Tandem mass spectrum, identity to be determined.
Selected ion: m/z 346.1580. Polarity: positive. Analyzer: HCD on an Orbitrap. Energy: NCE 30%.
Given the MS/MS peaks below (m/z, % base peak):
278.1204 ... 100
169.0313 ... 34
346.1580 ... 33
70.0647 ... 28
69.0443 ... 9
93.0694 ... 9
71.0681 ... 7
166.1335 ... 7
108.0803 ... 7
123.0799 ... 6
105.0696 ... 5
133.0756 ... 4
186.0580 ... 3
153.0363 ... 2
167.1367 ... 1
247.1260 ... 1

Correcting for [M+H]+, the parent compound comes out at 346.1580 - 1.0073 = 345.1507 Da.
Mass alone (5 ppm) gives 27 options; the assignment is C18H23N3O2S, error -1.1 ppm, RDBE 9.
Peak-by-peak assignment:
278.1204 C15H20NO2S+, loss of C3H4N2
169.0313 C8H9O2S+, loss of C10H15N3
93.0694 C7H9+, loss of C11H15N3O2S
70.0647 C4H8N+, loss of C14H16N2O2S; pyrrolinium (proline/pyrrolidine immonium)
69.0443 C3H5N2+, loss of C15H19NO2S
Cleavage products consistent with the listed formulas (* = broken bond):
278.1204 *C1CC2CCC(C1)N2S(=O)(=O)c1ccc(C)cc1C
169.0313 *S(=O)(=O)c1ccc(C)cc1C
69.0443 *n1ccnc1
All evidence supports C18H23N3O2S with the connectivity Cc1ccc(S(=O)(=O)N2C3CCC2CC(n2ccnc2)C3)c(C)c1.
